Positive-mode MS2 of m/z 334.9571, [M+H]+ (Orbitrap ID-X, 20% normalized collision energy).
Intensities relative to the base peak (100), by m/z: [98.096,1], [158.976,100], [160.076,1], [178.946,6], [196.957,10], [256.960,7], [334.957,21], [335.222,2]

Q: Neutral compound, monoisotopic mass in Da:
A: 333.9501
Q: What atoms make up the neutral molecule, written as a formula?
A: C12H9Cl3N2OS
Q: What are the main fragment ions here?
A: 158.976 C7H5Cl2+
Q: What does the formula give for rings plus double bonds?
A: 8
Q: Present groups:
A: benzene ring; thiazole; aryl chloride
Q: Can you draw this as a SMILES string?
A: O=C(CCl)N=c1sccn1Cc1ccc(Cl)cc1Cl
